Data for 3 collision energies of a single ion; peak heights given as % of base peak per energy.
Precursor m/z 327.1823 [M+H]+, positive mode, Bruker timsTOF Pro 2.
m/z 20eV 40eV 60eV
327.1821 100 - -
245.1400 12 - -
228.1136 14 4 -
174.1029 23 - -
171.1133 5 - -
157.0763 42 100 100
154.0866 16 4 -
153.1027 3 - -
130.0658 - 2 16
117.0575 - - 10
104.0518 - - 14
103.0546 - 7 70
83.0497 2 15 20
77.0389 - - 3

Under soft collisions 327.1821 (C18H23N4O2+) leads; under hard collisions 157.0763 (C10H9N2+) leads.
FRAGMENTS: 245.1400 C13H17N4O+; 228.1136 C13H14N3O+; 174.1029 C10H12N3+; 157.0763 C10H9N2+; 154.0866 C8H12NO2+; 117.0575 C8H7N+; 104.0518 C7H6N+; 83.0497 C5H7O+
FORMULA: C18H22N4O2
SMILES: CC1CC1C(=O)NCCC(=O)NCc1ncc(-c2ccccc2)[nH]1
NAME: 3-[(2-methylcyclopropyl)formamido]-N-[(5-phenyl-1H-imidazol-2-yl)methyl]propanamide
